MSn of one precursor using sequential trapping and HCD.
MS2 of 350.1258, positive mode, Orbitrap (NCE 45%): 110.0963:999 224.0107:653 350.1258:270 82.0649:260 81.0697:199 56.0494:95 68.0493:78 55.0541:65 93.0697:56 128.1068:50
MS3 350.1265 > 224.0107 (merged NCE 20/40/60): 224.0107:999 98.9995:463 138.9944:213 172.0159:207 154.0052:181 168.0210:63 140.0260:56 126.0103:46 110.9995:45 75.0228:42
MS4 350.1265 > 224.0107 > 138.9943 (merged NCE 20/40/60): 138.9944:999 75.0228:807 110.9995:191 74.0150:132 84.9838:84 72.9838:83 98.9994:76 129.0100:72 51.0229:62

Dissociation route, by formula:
C17H21ClN3O3+ -(C7H14N2)-> C10H7ClNO3+ -(C3H3NO2)-> C7H4ClO+
ADDUCT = [M+H]+
FORMULA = C17H20ClN3O3
SMILES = CN1C(=O)COc2c(C(=O)NC3CN4CCC3CC4)cc(Cl)cc21
NAME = Azasetron
